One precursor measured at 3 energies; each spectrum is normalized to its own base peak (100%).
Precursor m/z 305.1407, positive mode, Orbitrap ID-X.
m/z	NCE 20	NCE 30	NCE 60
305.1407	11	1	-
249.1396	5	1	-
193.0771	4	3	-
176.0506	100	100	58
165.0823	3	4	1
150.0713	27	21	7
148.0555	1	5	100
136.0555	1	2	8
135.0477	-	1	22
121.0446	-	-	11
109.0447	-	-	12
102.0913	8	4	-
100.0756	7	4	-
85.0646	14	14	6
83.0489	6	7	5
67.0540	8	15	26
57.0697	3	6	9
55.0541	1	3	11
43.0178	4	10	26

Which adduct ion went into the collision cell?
[M+H]+
Annotate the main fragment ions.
109.0447 C7H6F+, 85.0646 C5H9O+, 67.0540 C5H7+, 55.0541 C4H7+, 43.0178 C2H3O+
What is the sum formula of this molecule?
C15H17FN4O2
Best-matching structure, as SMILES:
C(NC(=O)c1cn(-c2ccc(F)cc2C)nn1)C1CCCO1
